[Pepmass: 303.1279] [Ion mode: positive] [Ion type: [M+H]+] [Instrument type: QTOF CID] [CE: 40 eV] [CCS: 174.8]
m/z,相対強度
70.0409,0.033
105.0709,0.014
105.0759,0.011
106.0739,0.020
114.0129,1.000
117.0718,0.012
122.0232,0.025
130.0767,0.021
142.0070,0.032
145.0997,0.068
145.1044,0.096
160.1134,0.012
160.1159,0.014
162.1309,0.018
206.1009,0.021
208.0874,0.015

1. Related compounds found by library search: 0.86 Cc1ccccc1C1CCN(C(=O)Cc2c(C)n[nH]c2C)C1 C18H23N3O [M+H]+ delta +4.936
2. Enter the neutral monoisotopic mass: 302.1201
3. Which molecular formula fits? C15H18N4OS
4. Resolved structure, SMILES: Cc1ccccc1C1CCN(C(=O)CSc2nnc[nH]2)C1
5. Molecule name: 1-[3-(2-methylphenyl)pyrrolidin-1-yl]-2-(4H-1,2,4-triazol-3-ylsulfanyl)ethan-1-one
